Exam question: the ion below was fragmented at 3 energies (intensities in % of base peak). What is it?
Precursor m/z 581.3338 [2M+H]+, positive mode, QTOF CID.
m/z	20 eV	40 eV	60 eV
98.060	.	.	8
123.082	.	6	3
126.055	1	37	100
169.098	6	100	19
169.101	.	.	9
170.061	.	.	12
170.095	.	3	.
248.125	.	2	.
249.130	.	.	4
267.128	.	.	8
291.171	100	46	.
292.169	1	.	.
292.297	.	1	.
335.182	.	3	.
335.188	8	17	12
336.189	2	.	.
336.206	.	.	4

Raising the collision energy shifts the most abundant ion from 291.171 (C16H23N2O3+) to 126.055 (C6H8NO2+).
Question: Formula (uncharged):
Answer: C16H22N2O3
Question: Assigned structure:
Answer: Cc1cc(C)cc(OCCNC(=O)C2CC(=O)N(C)C2)c1
